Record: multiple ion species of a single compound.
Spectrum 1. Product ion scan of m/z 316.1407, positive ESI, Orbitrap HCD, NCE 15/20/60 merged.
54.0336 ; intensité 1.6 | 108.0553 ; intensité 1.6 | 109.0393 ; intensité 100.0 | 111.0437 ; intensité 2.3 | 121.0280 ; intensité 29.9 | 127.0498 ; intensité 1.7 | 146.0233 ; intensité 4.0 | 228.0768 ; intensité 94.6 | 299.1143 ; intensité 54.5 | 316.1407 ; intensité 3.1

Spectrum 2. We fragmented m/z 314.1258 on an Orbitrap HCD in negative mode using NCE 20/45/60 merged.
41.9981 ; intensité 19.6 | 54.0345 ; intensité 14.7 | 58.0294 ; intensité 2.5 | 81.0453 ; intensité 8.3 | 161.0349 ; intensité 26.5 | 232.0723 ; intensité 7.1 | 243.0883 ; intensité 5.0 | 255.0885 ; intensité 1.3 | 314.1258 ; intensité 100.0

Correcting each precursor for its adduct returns 315.1334 from 316.1407 as [M+H]+; 315.1331 from 314.1258 as [M-H]-.
FORMULA	C15H17N5O3
FRAGMENTS	from the [M-H]- precursor, 232.0723 C11H10N3O3-; 161.0349 C8H5N2O2-; 81.0453 C4H5N2-; 54.0345 C3H4N-; 41.9981 CNO-
NAME	N-{4-[(2-carbamoylethyl)carbamoyl]phenyl}-1-methyl-1H-pyrazole-5-carboxamide
SMILES	Cn1nccc1C(=O)Nc1ccc(C(=O)NCCC(N)=O)cc1
